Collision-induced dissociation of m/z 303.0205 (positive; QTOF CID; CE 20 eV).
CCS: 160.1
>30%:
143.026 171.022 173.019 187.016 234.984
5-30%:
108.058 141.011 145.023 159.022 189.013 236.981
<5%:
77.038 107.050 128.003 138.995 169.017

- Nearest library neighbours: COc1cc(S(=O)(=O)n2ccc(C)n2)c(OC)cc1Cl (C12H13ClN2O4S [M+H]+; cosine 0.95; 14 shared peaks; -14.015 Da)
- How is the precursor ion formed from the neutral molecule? [M+H]+
- Based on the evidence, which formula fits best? C11H11ClN2O4S
- Major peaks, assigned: 234.984 C8H8ClO4S+; 143.026 C7H8ClO+; 141.011 C7H6ClO+
- RDBE: 7
- Annotated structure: COc1cc(S(=O)(=O)n2cccn2)c(OC)cc1Cl
